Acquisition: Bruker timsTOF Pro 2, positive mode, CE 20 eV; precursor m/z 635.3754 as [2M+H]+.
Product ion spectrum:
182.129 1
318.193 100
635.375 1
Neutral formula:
C16H23N5O2
Best-matching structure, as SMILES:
Cc1nnc(C2CCCN(C(=O)Cc3c(C)n[nH]c3C)C2C)o1
